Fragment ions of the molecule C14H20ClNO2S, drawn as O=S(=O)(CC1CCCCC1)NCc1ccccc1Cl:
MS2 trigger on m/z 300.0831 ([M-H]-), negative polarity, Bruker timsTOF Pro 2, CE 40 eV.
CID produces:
ms2 = [(63.9625, 100, "O2S-"), (64.9704, 15, "HO2S-"), (118.0297, 7), (161.0620, 19), (161.0651, 13, "C7H13O2S-"), (161.0726, 10), (203.9876, 6, "C7H7ClNO2S-"), (300.0814, 6, "C14H19ClNO2S-")]
Ion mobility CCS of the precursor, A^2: 173.5
